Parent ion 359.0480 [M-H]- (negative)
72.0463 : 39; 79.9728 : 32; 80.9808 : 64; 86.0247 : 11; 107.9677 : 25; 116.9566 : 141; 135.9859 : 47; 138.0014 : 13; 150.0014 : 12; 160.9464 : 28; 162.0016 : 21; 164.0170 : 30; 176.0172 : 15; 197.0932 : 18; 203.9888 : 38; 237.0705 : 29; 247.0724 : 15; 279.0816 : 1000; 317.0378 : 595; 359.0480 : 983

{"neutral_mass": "360.0547", "candidate_formulas": "C14H14ClF5O3 (+0.3 ppm), C14H17ClN2O5S (+1.7 ppm), C20H10ClFN4 (-7.0 ppm); 155 CHNOPSFCl formulas within 10 ppm", "formula": "C14H17ClN2O5S", "fragments": "317.0378 C12H14ClN2O4S-; 279.0816 C13H15N2O3S-; 116.9566 C4H2ClS-", "smiles": "s1c(Cl)ccc1C(=O)N1CCOC(CN(CC(=O)O)C(C)=O)C1", "name": "2-(N-{[4-(5-chlorothiophene-2-carbonyl)morpholin-2-yl]methyl}acetamido)acetic acid", "instrument": "Bruker timsTOF Pro 2", "collision_energy": "stepped 20/40/60 eV", "ccs": "178.2"}
